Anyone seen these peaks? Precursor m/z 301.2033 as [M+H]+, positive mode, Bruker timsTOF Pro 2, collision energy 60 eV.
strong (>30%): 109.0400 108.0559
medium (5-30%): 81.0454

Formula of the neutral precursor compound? C17H24N4O
Assign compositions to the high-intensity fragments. 109.0400 C5H5N2O+, 81.0454 C4H5N2+
Please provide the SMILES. CCC(CC)n1nc(C(=O)N(CC)c2ccncc2)cc1C
